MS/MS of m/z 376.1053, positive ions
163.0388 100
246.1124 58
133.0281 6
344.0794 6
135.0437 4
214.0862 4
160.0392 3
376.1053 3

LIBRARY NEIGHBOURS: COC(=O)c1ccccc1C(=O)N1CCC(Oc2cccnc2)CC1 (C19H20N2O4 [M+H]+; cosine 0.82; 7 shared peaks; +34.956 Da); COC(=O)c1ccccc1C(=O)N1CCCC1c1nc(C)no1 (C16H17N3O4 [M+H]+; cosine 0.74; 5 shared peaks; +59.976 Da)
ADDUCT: [M+H]+
FORMULA: C18H18ClN3O4
FRAGMENTS: 246.1124 C14H16NO3+, 163.0388 C9H7O3+, 133.0281 C8H5O2+
SMILES: COC(=O)c1ccccc1C(=O)N1CCCC(Oc2ncc(Cl)cn2)C1
INSTRUMENT: Orbitrap ID-X
COLLISION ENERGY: NCE 15/20/60 merged
